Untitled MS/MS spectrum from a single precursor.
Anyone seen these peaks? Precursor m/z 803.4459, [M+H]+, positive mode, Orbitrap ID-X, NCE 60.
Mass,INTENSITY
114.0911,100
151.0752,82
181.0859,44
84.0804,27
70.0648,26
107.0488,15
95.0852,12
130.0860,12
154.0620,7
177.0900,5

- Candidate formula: C46H62N2O10
- Proposed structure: COc1ccc(CCC(OC(=O)C2CCCCN2C(=O)C(c2cc(OC)c(OC)c(OC)c2)C2CCCCC2)c2cccc(OCCN3CCOCC3)c2)cc1OC
- Chemical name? SAFit2
